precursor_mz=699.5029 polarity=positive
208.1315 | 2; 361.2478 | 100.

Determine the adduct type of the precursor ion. [2M+Na]+. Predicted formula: C19H34N2O3. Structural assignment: CCC1CCCCC1NC(=O)N1CCC(OCC2CCOC2)CC1. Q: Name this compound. N-(2-ethylcyclohexyl)-4-[(oxolan-3-yl)methoxy]piperidine-1-carboxamide. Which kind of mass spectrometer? Bruker timsTOF Pro 2. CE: stepped 20/40/60 eV. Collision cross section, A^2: 261.2.
